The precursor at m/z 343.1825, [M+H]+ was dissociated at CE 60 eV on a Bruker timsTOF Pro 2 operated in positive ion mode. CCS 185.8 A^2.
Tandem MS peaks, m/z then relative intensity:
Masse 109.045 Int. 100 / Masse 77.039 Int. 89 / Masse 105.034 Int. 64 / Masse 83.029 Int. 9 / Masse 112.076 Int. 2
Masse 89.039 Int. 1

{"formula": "C20H23FN2O2", "smiles": "CCN(Cc1cccc(F)c1)C(=O)CCCNC(=O)c1ccccc1", "name": "N-ethyl-N-[(3-fluorophenyl)methyl]-4-(phenylformamido)butanamide"}
